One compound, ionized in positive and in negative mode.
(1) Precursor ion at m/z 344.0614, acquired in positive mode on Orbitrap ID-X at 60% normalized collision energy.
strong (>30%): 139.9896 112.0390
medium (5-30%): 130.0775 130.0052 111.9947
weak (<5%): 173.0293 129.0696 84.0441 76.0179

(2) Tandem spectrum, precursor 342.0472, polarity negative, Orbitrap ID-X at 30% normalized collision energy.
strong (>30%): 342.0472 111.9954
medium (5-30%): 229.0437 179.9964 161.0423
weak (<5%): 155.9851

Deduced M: 343.0541 from 344.0614 as [M+H]+; 343.0545 from 342.0472 as [M-H]-.
FORMULA	C17H14ClN3OS
FRAGMENTS	from the [M-H]- precursor, 229.0437 C12H9N2OS-; 111.9954 C5H3ClN-
SMILES	Cc1ccc(-c2csc(NC(=O)c3cccnc3Cl)n2)c(C)c1
